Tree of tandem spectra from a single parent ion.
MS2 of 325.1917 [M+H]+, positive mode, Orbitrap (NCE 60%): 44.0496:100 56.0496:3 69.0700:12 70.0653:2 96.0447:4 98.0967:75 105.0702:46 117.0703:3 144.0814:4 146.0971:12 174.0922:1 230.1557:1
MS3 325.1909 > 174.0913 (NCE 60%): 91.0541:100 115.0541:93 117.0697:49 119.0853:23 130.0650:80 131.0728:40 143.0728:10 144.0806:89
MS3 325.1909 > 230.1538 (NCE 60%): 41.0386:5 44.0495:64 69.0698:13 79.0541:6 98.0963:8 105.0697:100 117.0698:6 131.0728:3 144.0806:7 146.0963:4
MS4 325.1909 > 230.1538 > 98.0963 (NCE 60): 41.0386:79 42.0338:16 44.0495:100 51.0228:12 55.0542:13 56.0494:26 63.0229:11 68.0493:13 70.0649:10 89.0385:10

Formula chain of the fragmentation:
C20H25N2O2+ -(C9H13NO)-> C11H12NO+
C20H25N2O2+ -(C5H5NO)-> C15H20NO+ -(C9H8O)-> C6H12N+
{"formula": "C20H24N2O2", "smiles": "Cc1cccc(CC(=O)N2CCCC(COc3ccncc3)C2)c1"}
